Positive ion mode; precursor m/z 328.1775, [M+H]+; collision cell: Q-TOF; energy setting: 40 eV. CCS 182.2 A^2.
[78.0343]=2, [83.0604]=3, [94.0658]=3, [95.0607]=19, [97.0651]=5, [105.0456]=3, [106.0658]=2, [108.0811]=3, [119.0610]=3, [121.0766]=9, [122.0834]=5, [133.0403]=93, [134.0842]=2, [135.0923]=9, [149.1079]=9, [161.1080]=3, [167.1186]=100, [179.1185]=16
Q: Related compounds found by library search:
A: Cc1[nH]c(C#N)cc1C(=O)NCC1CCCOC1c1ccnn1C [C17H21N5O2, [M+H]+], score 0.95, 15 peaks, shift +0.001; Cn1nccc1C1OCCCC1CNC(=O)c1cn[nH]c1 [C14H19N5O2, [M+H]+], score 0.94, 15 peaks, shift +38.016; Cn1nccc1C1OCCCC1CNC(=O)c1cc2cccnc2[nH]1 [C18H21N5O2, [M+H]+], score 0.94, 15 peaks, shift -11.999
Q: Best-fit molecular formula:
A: C17H21N5O2
Q: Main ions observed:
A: 179.1185 C10H15N2O+, 167.1186 C9H15N2O+, 149.1079 C9H13N2+, 135.0923 C8H11N2+, 133.0403 C7H5N2O+, 121.0766 C7H9N2+, 97.0651 C6H9O+, 95.0607 C5H7N2+
Q: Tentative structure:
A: Cn1nccc1C1OCCCC1CNC(=O)c1ccc(C#N)n1C
